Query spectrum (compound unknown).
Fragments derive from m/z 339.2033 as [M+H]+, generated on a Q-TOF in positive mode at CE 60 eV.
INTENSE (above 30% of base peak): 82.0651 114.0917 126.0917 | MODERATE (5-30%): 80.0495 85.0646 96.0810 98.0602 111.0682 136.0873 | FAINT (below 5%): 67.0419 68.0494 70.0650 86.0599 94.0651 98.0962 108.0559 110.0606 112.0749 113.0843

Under [M+H]+, neutral M equals 339.2033 - 1.0073 = 338.1960 Da.
Formula: C16H26N4O4, +1.8 ppm, RDBE 6 (one of 27 candidates at 10 ppm).
Explaining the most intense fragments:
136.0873 C7H10N3+, loss of C9H17NO4
126.0917 C7H12NO+, loss of C9H15N3O3
114.0917 C6H12NO+, loss of C10H15N3O3
98.0602 C5H8NO+, loss of C11H19N3O3
96.0810 C6H10N+, loss of C10H17N3O4
85.0646 C5H9O+, loss of C11H18N4O3
82.0651 C5H8N+, loss of C11H19N3O4
Bond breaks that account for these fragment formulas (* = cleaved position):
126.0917 *CN1CCCC1(*)COC
114.0917 *N1CCCC1(*)COC
85.0646 *C1CCOCC1
Pretty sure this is CNC(=O)C1(COC)CCCN1Cc1noc(C2CCOCC2)n1 - formula checks out as C16H26N4O4.
